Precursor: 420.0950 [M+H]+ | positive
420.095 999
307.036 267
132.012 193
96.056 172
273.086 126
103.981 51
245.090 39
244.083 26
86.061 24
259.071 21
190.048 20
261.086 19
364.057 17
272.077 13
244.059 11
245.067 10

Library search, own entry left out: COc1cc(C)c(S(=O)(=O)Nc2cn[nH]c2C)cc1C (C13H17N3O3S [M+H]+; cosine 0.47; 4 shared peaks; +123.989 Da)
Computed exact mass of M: 419.0875
Write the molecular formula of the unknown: C15H16F3N5O4S
Which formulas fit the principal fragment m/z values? 307.036 C11H10F3N2O3S+, 103.981 C2H2NO2S+
Q: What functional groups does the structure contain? lactam; sulfonamide; benzene ring; trifluoromethyl
Report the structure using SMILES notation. CCn1nncc1S(=O)(=O)NC1CCN(c2cccc(OC(F)(F)F)c2)C1=O
Instrument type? Bruker timsTOF Pro 2
CE: 20 eV
Collision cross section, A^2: 260.5
